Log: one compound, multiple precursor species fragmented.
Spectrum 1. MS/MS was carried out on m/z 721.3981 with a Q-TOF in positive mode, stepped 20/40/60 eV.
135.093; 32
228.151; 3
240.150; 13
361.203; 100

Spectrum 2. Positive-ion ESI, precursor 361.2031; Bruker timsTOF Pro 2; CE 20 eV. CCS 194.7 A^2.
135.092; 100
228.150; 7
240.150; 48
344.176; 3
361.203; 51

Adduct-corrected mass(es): 360.1954 from 721.3981 as [2M+H]+, 360.1958 from 361.2031 as [M+H]+.
1. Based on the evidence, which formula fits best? C22H24N4O
2. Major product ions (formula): from the [2M+H]+ precursor, 361.203 C22H25N4O+, 240.150 C15H18N3+, 135.093 C8H11N2+
3. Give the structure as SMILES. O=C(Nc1ccccc1)C(NCc1cc2n(n1)CCCC2)c1ccccc1
